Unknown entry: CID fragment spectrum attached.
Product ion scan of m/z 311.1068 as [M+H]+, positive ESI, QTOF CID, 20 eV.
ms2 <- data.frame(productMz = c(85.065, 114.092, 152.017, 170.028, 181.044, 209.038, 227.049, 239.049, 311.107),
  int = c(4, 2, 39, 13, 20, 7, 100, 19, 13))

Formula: C14H18N2O4S
Smiles: O=C(O)CN(C(=O)c1csc(C2CC2)n1)C1CCOCC1
